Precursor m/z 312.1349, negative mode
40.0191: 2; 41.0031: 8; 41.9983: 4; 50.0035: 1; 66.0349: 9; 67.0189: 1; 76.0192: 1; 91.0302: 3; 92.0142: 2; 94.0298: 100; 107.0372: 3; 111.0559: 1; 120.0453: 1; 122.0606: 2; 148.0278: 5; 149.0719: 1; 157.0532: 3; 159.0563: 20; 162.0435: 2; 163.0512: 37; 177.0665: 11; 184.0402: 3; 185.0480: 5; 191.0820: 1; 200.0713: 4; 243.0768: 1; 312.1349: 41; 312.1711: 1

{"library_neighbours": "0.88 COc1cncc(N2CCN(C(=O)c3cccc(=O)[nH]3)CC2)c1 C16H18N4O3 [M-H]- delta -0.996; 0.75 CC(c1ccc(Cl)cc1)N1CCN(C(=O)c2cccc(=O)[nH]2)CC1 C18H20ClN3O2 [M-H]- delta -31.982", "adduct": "[M-H]-", "formula": "C17H19N3O3", "fragments": "163.0512 C8H7N2O2-, 159.0563 C9H7N2O-, 94.0298 C5H4NO-", "diagnostic_ions": "41.9983 = cyanate", "groups": "amide, methoxy, aniline nitrogen, benzene ring, pyridine, piperazine", "smiles": "COc1cccc(N2CCN(C(=O)c3cccc(=O)[nH]3)CC2)c1", "instrument": "Orbitrap ID-X, MSn scans merged into one pseudo-MS2", "collision_energy": "merged NCE 20/30/40/60"}
